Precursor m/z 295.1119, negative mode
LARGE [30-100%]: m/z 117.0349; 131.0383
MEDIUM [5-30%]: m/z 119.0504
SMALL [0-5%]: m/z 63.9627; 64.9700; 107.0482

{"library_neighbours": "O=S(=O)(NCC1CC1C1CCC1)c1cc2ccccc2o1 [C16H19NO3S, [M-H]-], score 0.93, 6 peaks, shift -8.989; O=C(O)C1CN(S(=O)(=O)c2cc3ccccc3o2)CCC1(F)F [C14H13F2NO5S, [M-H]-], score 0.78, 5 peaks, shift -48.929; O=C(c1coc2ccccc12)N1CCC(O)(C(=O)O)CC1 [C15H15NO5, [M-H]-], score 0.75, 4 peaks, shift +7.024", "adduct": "[M-H]-", "formula": "C14H20N2O3S", "precursor_ion": "C14H19N2O3S-", "fragments": "119.0504 C8H7O-, 117.0349 C8H5O-, 64.9700 HO2S-, 63.9627 O2S-", "smiles": "CCCCC(CN)NS(=O)(=O)c1cc2ccccc2o1", "instrument": "Bruker timsTOF Pro 2", "collision_energy": "40 eV", "ccs": "167.8"}
